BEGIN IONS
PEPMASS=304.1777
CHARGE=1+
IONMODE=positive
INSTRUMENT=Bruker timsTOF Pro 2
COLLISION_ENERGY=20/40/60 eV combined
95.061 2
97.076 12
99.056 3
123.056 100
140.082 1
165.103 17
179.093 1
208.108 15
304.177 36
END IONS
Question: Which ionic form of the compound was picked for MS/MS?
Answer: [M+H]+
Question: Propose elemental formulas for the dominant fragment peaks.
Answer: 208.108 C10H14N3O2+, 165.103 C9H13N2O+, 123.056 C6H7N2O+, 97.076 C5H9N2+
Question: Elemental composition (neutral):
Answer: C15H21N5O2
Question: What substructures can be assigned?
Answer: amide; pyrazole
Question: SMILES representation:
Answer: Cc1nnc(CC2CCC(NC(=O)c3c(C)cnn3C)C2)o1
